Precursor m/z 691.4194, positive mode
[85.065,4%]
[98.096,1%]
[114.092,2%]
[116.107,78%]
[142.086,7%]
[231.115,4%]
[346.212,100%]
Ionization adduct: [2M+H]+
How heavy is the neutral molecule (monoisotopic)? 345.2052
From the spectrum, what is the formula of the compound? C19H27N3O3
What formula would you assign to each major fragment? 346.212 C19H28N3O3+, 231.115 C13H15N2O2+, 142.086 C7H12NO2+, 116.107 C6H14NO+, 85.065 C5H9O+
Molecular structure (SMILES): N(Cc1cccc(C(=O)N2CCCC2)c1)C(=O)N(C)CC1CCCO1
Name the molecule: 3-methyl-3-[(oxolan-2-yl)methyl]-1-{[3-(pyrrolidine-1-carbonyl)phenyl]methyl}urea
Which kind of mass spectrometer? Bruker timsTOF Pro 2
Energy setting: 20/40/60 eV combined
Collision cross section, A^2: 263.4
